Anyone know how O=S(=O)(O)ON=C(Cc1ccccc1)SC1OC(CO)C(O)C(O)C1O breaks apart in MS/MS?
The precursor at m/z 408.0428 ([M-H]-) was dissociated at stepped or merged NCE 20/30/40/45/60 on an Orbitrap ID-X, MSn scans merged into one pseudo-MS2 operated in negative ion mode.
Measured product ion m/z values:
moz = [59.0135, 74.9904, 79.9573, 95.9522, 96.9600, 166.0327, 259.0127, 408.0429];
h = [2, 36, 85, 60, 100, 3, 4, 48];
ann = ["C2H3O2-", "C2H3OS-", "O3S-", "O4S-", "HO4S-", "C8H8NOS-", "", "C14H18NO9S2-"]
